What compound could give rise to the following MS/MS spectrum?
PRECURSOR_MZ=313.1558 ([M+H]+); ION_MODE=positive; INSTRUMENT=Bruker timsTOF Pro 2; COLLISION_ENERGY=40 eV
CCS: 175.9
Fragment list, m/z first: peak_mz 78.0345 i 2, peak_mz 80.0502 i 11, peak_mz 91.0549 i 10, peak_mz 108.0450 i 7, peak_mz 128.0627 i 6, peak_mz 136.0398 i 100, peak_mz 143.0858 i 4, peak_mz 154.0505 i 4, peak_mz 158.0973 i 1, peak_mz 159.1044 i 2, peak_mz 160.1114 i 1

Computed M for [M+H]+: 313.1558 - 1.0073 = 312.1485
Neutral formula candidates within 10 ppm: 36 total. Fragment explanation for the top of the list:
C15H21FN2O4 0.0 ppm, 99%
C18H20N2O3 +3.6 ppm, 99%
C13H21ClN6O +6.4 ppm, 99%
C12H21N6O2P +6.9 ppm, 97%
C15H24N2O3S -7.2 ppm, 99%
Equal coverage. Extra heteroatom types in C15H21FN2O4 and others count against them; C18H20N2O3 stands (+3.6 ppm, RDBE 10).
What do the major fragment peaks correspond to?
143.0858 C11H11+, loss of C7H10N2O3
136.0398 C7H6NO2+, loss of C11H15NO
128.0627 C10H8+, loss of C8H13N2O3
108.0450 C6H6NO+, loss of C12H15NO2
91.0549 C7H7+, loss of C11H14N2O3
80.0502 C5H6N+, loss of C13H15NO3
Annotated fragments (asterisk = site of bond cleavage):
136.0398 *C(=O)c1coc(C2CC2)n1
108.0450 *c1coc(C2CC2)n1
Identified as O=C(c1coc(C2CC2)n1)N1CCC(CO)(c2ccccc2)C1 (molecular formula C18H20N2O3).
